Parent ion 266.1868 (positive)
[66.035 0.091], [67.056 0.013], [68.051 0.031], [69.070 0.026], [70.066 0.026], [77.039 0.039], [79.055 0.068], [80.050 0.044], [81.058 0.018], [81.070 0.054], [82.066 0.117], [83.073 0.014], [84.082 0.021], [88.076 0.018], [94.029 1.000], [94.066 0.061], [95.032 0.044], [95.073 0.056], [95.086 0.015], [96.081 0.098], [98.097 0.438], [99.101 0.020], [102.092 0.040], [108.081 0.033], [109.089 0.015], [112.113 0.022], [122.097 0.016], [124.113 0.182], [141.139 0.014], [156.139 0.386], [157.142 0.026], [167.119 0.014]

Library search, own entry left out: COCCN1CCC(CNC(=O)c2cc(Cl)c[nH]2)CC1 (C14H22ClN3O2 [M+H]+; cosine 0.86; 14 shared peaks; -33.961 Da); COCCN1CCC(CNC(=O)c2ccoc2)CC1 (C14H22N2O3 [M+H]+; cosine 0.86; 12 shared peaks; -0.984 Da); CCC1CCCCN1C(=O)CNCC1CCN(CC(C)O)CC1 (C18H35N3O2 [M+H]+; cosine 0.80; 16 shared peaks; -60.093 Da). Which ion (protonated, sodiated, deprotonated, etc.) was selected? [M+H]+. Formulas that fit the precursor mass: C7H23N9S (-0.7 ppm), C14H23N3O2 (+1.9 ppm), C12H28NO3P (-4.4 ppm), C7H20FN9O (+7.7 ppm); 7 CHNOPSFCl formulas within 10 ppm. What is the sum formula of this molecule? C14H23N3O2. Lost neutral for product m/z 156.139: C5H6N2O. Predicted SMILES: COCCN1CCC(CNC(=O)c2ccc[nH]2)CC1. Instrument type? Bruker timsTOF Pro 2. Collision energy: 60 eV. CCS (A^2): 162.7.
